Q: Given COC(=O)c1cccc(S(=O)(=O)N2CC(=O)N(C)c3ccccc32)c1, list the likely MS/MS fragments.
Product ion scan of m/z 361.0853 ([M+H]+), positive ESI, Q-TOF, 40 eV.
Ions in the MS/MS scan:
above 30% of base peak:
133.076; 161.071; 168.996
5-30%:
92.050; 104.026; 122.990; 131.061; 132.068; 141.001
below 5%:
76.031; 145.077; 170.992; 301.064
